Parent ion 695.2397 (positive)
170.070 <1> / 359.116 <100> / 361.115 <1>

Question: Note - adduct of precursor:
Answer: [2M+Na]+
Question: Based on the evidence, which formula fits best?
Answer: C15H20N4O3S
Question: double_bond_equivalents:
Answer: 8
Question: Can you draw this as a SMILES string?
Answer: O=S(C)(=O)N1CCCC(c2nc(-c3ncccc3CC)no2)C1
Question: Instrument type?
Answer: Bruker timsTOF Pro 2
Question: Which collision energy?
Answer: 20/40/60 eV combined
Question: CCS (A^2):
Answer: 242.1
